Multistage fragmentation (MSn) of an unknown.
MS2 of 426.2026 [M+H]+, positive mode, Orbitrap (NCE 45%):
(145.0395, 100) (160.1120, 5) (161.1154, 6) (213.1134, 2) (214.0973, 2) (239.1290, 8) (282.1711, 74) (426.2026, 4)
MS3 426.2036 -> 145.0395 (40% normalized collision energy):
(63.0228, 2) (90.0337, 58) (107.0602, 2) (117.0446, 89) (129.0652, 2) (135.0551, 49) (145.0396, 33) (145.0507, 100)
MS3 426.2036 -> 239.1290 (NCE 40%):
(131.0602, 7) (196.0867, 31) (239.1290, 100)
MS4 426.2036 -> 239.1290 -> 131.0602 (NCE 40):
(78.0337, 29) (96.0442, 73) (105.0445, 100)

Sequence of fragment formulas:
C24H24N7O+ -(C16H19N5)-> C8H5N2O+
C24H24N7O+ -(C10H9N3O)-> C14H15N4+ -(C6H8N2)-> C8H7N2+
{"formula": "C24H23N7O", "smiles": "O=C(c1ccc2nc[nH]c2c1)N1CCN(c2nc(-c3ccccn3)nc3c2CCC3)CC1"}
